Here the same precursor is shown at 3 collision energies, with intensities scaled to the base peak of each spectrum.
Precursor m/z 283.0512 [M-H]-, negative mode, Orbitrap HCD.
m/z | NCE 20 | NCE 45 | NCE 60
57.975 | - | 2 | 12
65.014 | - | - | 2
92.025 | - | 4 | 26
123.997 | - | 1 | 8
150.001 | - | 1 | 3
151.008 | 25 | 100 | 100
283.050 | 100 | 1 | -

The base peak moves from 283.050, C10H11N4O4S-, at the lowest energy to 151.008, C5H3N4S-, at the highest.
Identify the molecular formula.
C10H12N4O4S
Propose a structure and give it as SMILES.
OCC1OC(n2cnc3c(=S)nc[nH]c32)C(O)C1O
Identity:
(2R,3S,4R,5R)-2-(hydroxymethyl)-5-(6-sulfanylpurin-9-yl)oxolane-3,4-diol
